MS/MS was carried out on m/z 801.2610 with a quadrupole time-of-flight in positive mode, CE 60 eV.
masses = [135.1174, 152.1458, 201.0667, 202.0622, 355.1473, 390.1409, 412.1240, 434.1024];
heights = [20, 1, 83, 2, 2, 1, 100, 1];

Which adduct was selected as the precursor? [2M+Na]+
What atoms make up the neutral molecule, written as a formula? C20H18F3N3O2
Top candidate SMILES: Cc1ccc(-n2[nH]c(C(=O)NC(Cc3ccccc3)C(F)(F)F)cc2=O)cc1
